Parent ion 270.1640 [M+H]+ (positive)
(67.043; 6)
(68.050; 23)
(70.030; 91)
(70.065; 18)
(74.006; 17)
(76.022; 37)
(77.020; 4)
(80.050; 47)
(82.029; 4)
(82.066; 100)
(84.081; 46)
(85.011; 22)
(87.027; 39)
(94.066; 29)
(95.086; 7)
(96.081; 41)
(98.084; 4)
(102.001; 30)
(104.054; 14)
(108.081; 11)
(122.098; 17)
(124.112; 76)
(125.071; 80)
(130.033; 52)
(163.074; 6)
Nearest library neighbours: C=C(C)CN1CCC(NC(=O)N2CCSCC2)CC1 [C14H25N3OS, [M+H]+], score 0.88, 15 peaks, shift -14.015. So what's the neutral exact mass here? 269.1562. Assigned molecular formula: C13H23N3OS. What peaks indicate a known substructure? 84.081 = tetrahydropyridinium (piperidine type). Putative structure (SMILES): C=CCN1CCC(NC(=O)N2CCSCC2)CC1. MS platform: Bruker timsTOF Pro 2. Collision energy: 60 eV. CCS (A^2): 165.5.
